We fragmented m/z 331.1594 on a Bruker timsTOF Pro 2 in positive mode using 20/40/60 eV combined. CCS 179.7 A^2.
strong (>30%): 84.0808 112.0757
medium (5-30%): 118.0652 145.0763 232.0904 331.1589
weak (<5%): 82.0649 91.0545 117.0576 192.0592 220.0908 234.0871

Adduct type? [M+H]+. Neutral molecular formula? C17H22N4OS. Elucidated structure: CCn1c(SCN2CCCCC2=O)nnc1-c1ccc(C)cc1.
